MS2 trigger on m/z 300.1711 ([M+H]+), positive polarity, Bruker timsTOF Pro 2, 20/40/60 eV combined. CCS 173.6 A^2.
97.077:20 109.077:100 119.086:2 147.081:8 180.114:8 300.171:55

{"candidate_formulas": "C17H21N3O2 (+1.5 ppm), C14H22FN3O3 (-2.3 ppm), C14H25N3O2S (-9.8 ppm); 23 CHNOPSFCl formulas within 10 ppm", "formula": "C17H21N3O2", "fragments": "180.114 C9H14N3O+, 147.081 C10H11O+, 109.077 C6H9N2+, 97.077 C5H9N2+", "groups": "amide; benzene ring; pyrazole", "smiles": "Cc1ccc2c(c1)CCC(C(=O)NCc1cc(C)nn1C)O2"}
